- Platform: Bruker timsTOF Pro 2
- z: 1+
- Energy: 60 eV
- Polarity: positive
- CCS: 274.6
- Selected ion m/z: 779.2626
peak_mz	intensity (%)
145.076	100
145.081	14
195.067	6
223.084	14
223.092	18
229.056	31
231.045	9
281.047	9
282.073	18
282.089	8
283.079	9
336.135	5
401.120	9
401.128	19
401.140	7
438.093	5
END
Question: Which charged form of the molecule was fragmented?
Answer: [2M+Na]+
Question: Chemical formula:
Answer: C18H18N8S
Question: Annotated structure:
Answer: CCn1c(SC(C)c2nnnn2-c2ccccc2)nnc1-c1ccncc1
Question: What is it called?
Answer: 4-(4-ethyl-5-{[1-(1-phenyl-1H-1,2,3,4-tetrazol-5-yl)ethyl]sulfanyl}-4H-1,2,4-triazol-3-yl)pyridine
